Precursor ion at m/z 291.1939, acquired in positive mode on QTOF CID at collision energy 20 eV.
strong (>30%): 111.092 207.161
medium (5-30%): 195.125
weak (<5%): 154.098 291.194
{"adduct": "[M+H]+", "formula": "C14H22N6O", "smiles": "n1c(C)noc1C1CN(CCc2ccnn2C)CCN1C"}
